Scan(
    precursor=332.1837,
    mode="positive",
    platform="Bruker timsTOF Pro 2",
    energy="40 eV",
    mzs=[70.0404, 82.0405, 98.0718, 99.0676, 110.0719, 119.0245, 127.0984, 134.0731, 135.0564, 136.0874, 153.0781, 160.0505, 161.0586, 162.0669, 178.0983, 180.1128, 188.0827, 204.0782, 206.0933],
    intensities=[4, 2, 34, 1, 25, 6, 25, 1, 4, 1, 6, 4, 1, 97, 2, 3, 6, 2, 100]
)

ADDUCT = [M+H]+
FORMULA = C15H21N7O2
SMILES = CCn1cnnc1CNC(=O)Nc1ccc(N2CCOCC2)nc1
NAME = 3-[(4-ethyl-4H-1,2,4-triazol-3-yl)methyl]-1-[6-(morpholin-4-yl)pyridin-3-yl]urea
